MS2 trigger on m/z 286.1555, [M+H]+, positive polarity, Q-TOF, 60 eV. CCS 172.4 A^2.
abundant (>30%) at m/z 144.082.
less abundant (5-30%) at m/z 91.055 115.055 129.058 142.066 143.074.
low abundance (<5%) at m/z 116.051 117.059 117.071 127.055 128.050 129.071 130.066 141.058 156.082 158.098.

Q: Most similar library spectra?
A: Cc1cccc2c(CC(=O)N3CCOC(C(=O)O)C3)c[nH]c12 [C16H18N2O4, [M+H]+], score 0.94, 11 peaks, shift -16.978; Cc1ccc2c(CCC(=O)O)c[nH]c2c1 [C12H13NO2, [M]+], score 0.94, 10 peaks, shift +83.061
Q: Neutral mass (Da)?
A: 285.1477
Q: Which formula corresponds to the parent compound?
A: C16H19N3O2
Q: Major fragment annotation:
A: 144.082 C10H10N+; 143.074 C10H9N+; 142.066 C10H8N+; 129.058 C9H7N+; 128.050 C9H6N+; 117.059 C8H7N+; 115.055 C9H7+
Q: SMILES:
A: CCN1CN(C(=O)Cc2c[nH]c3c(C)cccc23)CC1=O
Q: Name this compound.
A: 3-ethyl-1-[2-(7-methyl-1H-indol-3-yl)acetyl]imidazolidin-4-one
